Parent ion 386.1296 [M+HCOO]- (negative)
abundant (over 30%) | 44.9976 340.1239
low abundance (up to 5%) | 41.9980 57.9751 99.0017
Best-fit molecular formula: C17H19N5OS
Assign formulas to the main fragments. 340.1239 C17H18N5OS-, 99.0017 C3H3N2S-
Which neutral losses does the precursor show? CH2O2 (formic acid from the adduct) to 340.1239
Identify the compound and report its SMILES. Cc1nnc(N2CC(NC(=O)Cc3cn(C)c4ccccc34)C2)s1
Which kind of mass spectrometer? Orbitrap ID-X
Collision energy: merged NCE 15/20/60
